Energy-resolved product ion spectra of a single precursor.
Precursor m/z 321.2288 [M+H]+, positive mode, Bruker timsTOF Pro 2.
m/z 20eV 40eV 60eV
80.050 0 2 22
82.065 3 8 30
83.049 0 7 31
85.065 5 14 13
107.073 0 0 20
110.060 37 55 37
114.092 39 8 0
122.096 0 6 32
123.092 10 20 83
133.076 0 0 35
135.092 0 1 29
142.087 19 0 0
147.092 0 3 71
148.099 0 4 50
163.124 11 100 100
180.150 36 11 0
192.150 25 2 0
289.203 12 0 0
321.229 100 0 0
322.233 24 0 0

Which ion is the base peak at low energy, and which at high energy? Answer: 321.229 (C17H29N4O2+) and 163.124 (C10H15N2+), respectively.
Fragments	289.203 C16H25N4O+, 192.150 C11H18N3+, 180.150 C10H18N3+, 163.124 C10H15N2+, 148.099 C9H12N2+, 147.092 C9H11N2+, 142.087 C7H12NO2+, 135.092 C8H11N2+
Formula	C17H28N4O2
Smiles	C1(OC)(C(=O)N2CCCC2c2c(C)nn(C)c2C)CCNCC1
